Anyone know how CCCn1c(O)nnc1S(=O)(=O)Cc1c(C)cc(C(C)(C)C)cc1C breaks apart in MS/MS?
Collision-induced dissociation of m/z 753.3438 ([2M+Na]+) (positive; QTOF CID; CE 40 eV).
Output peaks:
160.1248	3
175.1477	100
281.1981	59
324.2041	32
